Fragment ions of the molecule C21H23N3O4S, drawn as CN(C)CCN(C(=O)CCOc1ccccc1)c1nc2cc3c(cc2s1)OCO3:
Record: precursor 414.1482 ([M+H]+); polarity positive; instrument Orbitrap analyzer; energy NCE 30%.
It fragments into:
72.0806(38) 221.0381(100) 244.0583(2) 266.0959(75) 275.0489(78) 320.1062(4) 369.0902(22) 414.1484(9)
